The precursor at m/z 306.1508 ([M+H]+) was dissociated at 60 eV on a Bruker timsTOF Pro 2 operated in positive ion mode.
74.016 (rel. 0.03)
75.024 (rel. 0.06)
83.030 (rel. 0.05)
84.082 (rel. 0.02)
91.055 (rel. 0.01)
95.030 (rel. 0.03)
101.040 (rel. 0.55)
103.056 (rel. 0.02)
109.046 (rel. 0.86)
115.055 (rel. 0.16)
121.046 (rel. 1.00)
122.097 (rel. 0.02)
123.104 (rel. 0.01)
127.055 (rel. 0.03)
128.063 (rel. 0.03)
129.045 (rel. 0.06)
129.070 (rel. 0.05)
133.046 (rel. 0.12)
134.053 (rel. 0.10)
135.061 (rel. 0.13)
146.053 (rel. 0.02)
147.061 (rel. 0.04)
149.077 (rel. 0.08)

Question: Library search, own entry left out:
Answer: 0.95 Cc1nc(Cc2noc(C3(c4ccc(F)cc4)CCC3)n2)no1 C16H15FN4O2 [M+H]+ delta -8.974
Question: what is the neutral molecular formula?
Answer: C17H20FNO3
Question: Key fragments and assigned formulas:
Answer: 135.061 C9H8F+, 134.053 C9H7F+, 133.046 C9H6F+, 121.046 C8H6F+, 109.046 C7H6F+
Question: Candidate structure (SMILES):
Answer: CC1(C(=O)O)CCN(C(=O)C2(c3ccc(F)cc3)CCC2)C1
